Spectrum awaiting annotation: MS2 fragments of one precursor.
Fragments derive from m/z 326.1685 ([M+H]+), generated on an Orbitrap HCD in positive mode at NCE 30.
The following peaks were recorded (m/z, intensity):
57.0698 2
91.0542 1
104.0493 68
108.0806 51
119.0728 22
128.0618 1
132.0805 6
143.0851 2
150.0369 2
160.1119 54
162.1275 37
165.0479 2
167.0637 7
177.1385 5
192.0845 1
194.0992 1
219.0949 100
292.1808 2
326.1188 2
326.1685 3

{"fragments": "219.0949 C12H15N2S+, 162.1275 C11H16N+, 160.1119 C11H14N+, 108.0806 C7H10N+, 104.0493 C7H6N+", "formula": "C19H23N3S", "rdbe": "10", "groups": "aniline nitrogen; benzene ring", "name": "1-phenyl-1-pentanone N-(3-methylphenyl)thiosemicarbazone", "smiles": "C(=S)(NN=C(CCCC)c1ccccc1)Nc1cccc(C)c1"}
